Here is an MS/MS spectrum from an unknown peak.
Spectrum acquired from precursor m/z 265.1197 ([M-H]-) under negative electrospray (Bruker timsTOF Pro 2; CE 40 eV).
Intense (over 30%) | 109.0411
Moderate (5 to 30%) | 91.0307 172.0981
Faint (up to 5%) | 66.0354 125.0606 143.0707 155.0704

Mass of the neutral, [M-H]- basis: 265.1197 + 1.0073 = 266.1270 Da
16 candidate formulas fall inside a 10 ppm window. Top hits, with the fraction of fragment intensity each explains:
C13H18N2O4 +1.2 ppm, 100%
C11H20F2N2OS +2.0 ppm, 98%
C11H15FN6O -8.1 ppm, 96%
m/z 125.0606 fits C7H9O2- from C13H18N2O4 but has no sub-formula in C11H20F2N2OS.
C13H18N2O4 is favoured by the fragmentation data (+1.2 ppm; RDBE 6).
Which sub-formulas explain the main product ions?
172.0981 C8H14NO3-, loss of C5H3NO
155.0704 C8H11O3-, loss of C5H6N2O
143.0707 C7H11O3-, loss of C6H6N2O
125.0606 C7H9O2-, loss of C6H8N2O2
109.0411 C5H5N2O-, loss of C8H12O3
91.0307 C5H3N2-, loss of C8H14O4
Matched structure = 2-(oxan-4-yl)-3-[(1H-pyrrol-2-yl)formamido]propanoic acid, C13H18N2O4, [nH]1cccc1C(=O)NCC(C(=O)O)C1CCOCC1
